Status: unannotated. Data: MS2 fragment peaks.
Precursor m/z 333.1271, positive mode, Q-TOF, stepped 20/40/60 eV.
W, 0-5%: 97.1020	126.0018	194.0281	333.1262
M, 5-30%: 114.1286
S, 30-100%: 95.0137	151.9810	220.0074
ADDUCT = [M+H]+
PRECURSOR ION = C17H21N2O3S+
FRAGMENTS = 220.0074 C10H6NO3S+; 151.9810 C6H2NO2S+; 114.1286 C7H16N+; 97.1020 C7H13+; 95.0137 C5H3O2+
FORMULA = C17H20N2O3S
RDBE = 9
GROUPS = amide, furan, thiophene
SMILES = CC1CCC(NC(=O)c2sccc2NC(=O)c2ccoc2)CC1
